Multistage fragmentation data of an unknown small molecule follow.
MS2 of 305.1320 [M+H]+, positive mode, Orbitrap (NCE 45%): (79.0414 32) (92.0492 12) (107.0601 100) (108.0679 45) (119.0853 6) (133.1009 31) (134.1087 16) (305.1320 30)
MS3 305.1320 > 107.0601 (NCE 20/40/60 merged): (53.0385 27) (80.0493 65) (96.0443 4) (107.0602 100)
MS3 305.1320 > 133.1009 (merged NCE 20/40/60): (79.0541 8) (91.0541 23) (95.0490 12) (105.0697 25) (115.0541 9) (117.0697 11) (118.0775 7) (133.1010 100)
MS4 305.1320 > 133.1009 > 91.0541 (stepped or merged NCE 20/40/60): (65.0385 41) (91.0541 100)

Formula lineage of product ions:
C16H21N2O2S+ -(C10H14O2S)-> C6H7N2+
C16H21N2O2S+ -(C6H8N2O2S)-> C10H13+ -(C3H6)-> C7H7+
Which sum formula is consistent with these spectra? C16H20N2O2S. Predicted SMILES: Cc1cc(S(=O)(=O)NCc2cccnc2)c(C)c(C)c1C.
